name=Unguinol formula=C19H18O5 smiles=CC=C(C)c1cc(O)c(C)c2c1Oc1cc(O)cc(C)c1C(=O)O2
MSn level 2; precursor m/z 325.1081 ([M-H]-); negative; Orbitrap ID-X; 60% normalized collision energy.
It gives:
105.0343	519	C7H5O-
123.0449	261	C7H7O2-
199.0758	351	C13H11O2-
213.0914	317	C14H13O2-
223.0756	869
225.0549	549	C14H9O3-
226.0626	356	C14H10O3-
237.0911	354	C16H13O2-
239.0704	282	C15H11O3-
241.0861	538
251.0702	548	C16H11O3-
254.0574	326	C15H10O4-
257.1172	303	C16H17O3-
265.0857	999	C17H13O3-
266.0936	457	C17H14O3-
269.0807	917	C16H13O4-
